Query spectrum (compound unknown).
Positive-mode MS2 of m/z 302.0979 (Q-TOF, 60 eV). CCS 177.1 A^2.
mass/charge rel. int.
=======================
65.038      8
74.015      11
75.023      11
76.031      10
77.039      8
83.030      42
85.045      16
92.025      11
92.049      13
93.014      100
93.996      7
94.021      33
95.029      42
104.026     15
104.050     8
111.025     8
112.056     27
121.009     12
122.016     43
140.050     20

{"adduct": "[M+H]+", "formula": "C12H16FN3O3S", "smiles": "CNS(=O)(=O)c1cc(C(=O)N2CCNCC2)ccc1F"}
